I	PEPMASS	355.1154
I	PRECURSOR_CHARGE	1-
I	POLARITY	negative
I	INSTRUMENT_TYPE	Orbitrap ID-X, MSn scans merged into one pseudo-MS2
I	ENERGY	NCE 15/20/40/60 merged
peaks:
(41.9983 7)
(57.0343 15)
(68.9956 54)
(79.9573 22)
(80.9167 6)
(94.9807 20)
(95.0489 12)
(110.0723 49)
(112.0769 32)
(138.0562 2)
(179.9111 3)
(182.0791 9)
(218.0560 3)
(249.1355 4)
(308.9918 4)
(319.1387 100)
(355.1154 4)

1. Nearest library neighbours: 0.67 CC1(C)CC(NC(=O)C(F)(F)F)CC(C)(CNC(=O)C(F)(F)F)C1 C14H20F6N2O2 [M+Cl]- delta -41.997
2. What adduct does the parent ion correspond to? [M+Cl]-
3. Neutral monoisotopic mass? 320.1460
4. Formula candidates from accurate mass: C13H19F3N4O2 (0.0 ppm), C11H24N6OS2 (+2.2 ppm), C8H20ClF3N8 (+2.6 ppm), C9H21N8O3P (-4.4 ppm); 18 CHNOPSFCl formulas within 5 ppm
5. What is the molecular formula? C13H19F3N4O2
6. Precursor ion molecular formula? C13H19ClF3N4O2-
7. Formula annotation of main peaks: 319.1387 C13H18F3N4O2-, 110.0723 C5H8N3-, 68.9956 CF3-
8. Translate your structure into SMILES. Cc1cc(NC(=O)N2CCCC(O)(C(F)(F)F)CC2)n(C)n1
